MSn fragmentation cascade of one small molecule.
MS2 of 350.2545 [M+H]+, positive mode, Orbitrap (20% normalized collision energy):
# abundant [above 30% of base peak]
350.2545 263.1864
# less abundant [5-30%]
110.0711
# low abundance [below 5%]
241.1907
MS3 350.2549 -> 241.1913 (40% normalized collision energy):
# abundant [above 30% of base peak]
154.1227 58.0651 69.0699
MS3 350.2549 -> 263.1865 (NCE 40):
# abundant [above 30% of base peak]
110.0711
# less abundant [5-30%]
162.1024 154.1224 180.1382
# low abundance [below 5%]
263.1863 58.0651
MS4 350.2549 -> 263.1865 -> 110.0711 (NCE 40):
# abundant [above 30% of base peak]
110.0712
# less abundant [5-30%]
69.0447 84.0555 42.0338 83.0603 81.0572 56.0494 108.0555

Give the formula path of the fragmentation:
C18H32N5O2+ -(C5H7N3)-> C13H25N2O2+
C18H32N5O2+ -(C4H9NO)-> C14H23N4O+ -(C9H15NO)-> C5H8N3+
Empirical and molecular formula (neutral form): C18H31N5O2
Canonical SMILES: CC1Nc2ccnn2C(C)C1CCC(=O)NCC(C)N1CCOCC1
